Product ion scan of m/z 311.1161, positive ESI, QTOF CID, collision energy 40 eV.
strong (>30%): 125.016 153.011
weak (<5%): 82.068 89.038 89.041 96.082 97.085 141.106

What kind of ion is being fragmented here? [M+NH4]+
Molecular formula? C11H14F3N3OS
Structure, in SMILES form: CC1CC1NC(=O)N(C)Cc1nc(C(F)(F)F)cs1
Record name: 1-methyl-3-(2-methylcyclopropyl)-1-{[4-(trifluoromethyl)-1,3-thiazol-2-yl]methyl}urea
